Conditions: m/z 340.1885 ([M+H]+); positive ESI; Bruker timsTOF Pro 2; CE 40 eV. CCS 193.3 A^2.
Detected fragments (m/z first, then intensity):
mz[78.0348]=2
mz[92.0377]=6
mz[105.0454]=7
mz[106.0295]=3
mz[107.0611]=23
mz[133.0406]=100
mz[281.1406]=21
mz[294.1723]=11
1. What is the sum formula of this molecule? C17H21N7O
2. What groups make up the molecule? amide; pyridine; pyrazole
3. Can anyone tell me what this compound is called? N-(5-cycloheptyl-1H-pyrazol-3-yl)-3-methyl-3H-[1,2,3]triazolo[4,5-b]pyridine-6-carboxamide
4. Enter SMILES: Cn1nnc2cc(C(=O)Nc3cc(C4CCCCCC4)[nH]n3)cnc21
